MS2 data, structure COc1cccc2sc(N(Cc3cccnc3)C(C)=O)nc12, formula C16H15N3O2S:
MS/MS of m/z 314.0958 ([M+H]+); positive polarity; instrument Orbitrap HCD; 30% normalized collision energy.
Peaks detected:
+++ (>30%)	272.0852 [C14H14N3OS+]
++ (5-30%)	92.0492 [C6H6N+]; 180.0350 [C8H8N2OS+]; 255.0584 [C14H11N2OS+]; 314.0958 [C16H16N3O2S+]
+ (<5%)	166.0320 [C8H8NOS+]; 271.0776; 296.0851 [C16H14N3OS+]
